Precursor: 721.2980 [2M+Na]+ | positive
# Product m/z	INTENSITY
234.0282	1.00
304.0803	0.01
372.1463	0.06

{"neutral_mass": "349.1539", "formula": "C19H19N5O2", "rdbe": "13", "smiles": "O=C(c1c[nH]n2c1nc(=O)c1ccccc12)N(CCC#N)C(C)C1CC1", "name": "N-(2-cyanoethyl)-N-(1-cyclopropylethyl)-5-oxo-1H,5H-pyrazolo[1,5-a]quinazoline-3-carboxamide", "instrument": "Bruker timsTOF Pro 2", "collision_energy": "60 eV", "ccs": "247.6"}
